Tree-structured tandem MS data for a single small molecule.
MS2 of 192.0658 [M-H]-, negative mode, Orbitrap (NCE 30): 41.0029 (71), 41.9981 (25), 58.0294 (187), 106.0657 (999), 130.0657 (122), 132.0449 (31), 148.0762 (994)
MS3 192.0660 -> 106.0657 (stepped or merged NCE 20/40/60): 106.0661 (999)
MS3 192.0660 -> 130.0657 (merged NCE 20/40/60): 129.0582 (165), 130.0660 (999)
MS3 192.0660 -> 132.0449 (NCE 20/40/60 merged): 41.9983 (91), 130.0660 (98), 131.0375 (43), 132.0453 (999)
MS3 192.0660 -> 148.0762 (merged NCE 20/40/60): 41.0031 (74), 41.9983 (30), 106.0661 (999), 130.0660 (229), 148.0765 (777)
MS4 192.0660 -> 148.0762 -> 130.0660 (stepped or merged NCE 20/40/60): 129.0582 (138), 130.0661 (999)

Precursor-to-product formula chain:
C10H10NO3- -(C3H2O3)-> C7H8N-
C10H10NO3- -(CH2O3)-> C9H8N-
C10H10NO3- -(C2H4O2)-> C8H6NO-
C10H10NO3- -(CO2)-> C9H10NO- -(H2O)-> C9H8N-
- Molecular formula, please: C10H11NO3
- Inferred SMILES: CC(=O)Nc1cccc(C(=O)O)c1C
- State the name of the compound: 3-ACETAMIDO-2-METHYLBENZOIC ACID
